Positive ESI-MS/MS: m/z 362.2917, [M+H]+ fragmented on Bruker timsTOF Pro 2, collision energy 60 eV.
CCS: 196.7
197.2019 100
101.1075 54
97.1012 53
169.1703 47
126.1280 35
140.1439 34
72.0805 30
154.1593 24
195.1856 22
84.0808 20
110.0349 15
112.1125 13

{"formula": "C20H35N5O", "rdbe": "6", "smiles": "CC(C)Cn1cc(NC(=O)N2CCCN(CC3CCCCC3)CC2)cn1"}
